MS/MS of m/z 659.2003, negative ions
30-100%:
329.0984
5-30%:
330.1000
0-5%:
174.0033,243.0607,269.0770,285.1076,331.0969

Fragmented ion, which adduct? [2M-H]-. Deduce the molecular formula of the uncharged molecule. C14H19FN2O4S. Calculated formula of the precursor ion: C28H37F2N4O8S2-. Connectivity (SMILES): O=C(O)CCCN1CCN(S(=O)(=O)c2ccc(F)cc2)CC1. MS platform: Bruker timsTOF Pro 2. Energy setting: 40 eV. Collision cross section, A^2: 230.6.
